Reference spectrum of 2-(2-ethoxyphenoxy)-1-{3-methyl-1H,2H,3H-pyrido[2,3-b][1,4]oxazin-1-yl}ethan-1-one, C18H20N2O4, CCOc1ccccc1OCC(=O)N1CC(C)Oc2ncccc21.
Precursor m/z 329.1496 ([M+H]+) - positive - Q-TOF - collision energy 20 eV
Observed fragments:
STRONG [over 30%] at m/z 151.0827 / 163.0872 [C9H11N2O+] / 329.1502 [C18H21N2O4+].
MEDIUM [5 to 30%] at m/z 150.0792 [C8H10N2O+] / 191.0821 [C10H11N2O2+] / 192.0897 [C10H12N2O2+].
WEAK [up to 5%] at m/z 121.0401 [C6H5N2O+] / 123.0447 [C7H7O2+] / 179.1173.
